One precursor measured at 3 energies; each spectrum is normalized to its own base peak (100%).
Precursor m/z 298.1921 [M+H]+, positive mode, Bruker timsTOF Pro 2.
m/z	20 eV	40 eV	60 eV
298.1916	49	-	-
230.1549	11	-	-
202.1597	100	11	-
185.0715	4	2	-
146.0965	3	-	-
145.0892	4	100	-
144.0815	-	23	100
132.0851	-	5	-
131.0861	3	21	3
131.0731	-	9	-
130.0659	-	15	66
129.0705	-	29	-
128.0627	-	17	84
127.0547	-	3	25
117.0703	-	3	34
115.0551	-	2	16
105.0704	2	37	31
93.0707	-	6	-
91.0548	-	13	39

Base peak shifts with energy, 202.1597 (C14H20N+) first, then 144.0815 (C10H10N+) at the top of the ramp.
Q: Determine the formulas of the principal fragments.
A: 230.1549 C15H20NO+, 202.1597 C14H20N+, 145.0892 C10H11N+, 144.0815 C10H10N+, 130.0659 C9H8N+, 91.0548 C7H7+
Q: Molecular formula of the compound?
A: C18H23N3O
Q: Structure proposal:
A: CC(C)CN(C(=O)c1ccc(Cn2ccnc2)cc1)C1CC1
